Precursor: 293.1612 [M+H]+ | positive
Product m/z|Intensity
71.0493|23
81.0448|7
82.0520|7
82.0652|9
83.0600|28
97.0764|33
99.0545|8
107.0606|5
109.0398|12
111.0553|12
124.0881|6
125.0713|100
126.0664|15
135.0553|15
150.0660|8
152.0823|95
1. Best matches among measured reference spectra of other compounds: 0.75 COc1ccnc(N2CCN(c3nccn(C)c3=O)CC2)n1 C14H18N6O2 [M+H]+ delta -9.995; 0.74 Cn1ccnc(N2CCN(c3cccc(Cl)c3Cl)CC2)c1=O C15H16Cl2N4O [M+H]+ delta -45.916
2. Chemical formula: C14H20N4O3
3. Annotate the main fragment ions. 152.0823 C7H10N3O+; 125.0713 C6H9N2O+; 97.0764 C5H9N2+; 83.0600 C4H7N2+; 71.0493 C4H7O+
4. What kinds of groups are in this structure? amide, methoxy, piperazine
5. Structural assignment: COC1CC1C(=O)N1CCN(c2nccn(C)c2=O)CC1
6. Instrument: Bruker timsTOF Pro 2
7. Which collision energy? 60 eV
8. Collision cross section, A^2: 168.5
